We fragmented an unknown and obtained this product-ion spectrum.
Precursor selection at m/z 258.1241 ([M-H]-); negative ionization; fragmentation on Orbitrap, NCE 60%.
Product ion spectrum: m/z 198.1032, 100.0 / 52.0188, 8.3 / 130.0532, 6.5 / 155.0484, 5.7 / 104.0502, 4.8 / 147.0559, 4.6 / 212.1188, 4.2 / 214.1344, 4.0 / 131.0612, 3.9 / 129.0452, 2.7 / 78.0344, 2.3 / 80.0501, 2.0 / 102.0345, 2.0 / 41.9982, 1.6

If [M-H]- is correct, the neutral compound is 258.1241 + 1.0073 = 259.1314 Da.
Of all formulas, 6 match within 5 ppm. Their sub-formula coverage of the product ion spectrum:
C9H18ClN7 +0.6 ppm, 11%
C9H17F4N3O +2.3 ppm, 70%
C14H17N3O2 -2.7 ppm, 100%
C7H14FN9O +3.2 ppm, 95%
C6H19ClFN7O -3.8 ppm, 3%
m/z 212.1188 unexplained by C7H14FN9O; explained by C14H17N3O2 as C13H14N3-.
The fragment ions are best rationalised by C14H17N3O2 (delta -2.7 ppm, RDBE 8).
Annotated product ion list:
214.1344 C13H16N3-, loss of carbon dioxide (CO2)
212.1188 C13H14N3-, loss of formic acid (or H2O + CO) (CH2O2)
198.1032 C12H12N3-, loss of C2H4O2
155.0484 C9H5N3-, loss of C5H11O2
147.0559 C8H7N2O-, loss of C6H9NO
131.0612 C8H7N2-, loss of C6H9NO2
130.0532 C8H6N2-, loss of C6H10NO2
104.0502 C7H6N-, loss of C7H10N2O2
Formula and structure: C14H17N3O2; CC(C)(C)c1cc(C(=O)O)nn1Cc1cccnc1
